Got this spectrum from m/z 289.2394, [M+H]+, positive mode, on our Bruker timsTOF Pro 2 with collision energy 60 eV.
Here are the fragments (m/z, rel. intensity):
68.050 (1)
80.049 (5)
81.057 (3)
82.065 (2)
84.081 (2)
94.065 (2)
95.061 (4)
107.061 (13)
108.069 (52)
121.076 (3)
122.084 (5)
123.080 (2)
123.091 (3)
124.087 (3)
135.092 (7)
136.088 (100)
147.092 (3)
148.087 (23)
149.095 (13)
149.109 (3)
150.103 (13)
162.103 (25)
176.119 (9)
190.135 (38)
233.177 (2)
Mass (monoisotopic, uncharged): 288.2314
Candidate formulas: C14H29FN4O (-1.4 ppm), C17H28N4 (+2.5 ppm), C16H33ClN2 (-3.8 ppm), C16H32O4 (+7.2 ppm), C14H32N4S (-9.2 ppm)
Formula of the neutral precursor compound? C17H28N4
Precursor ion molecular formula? C17H29N4+
Can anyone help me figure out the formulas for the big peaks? 190.135 C11H16N3+, 162.103 C9H12N3+, 148.087 C8H10N3+, 136.088 C7H10N3+, 108.069 C6H8N2+
What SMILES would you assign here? Cc1cc(N2CCC(NC3CCC3(C)C)CC2)nc(C)n1
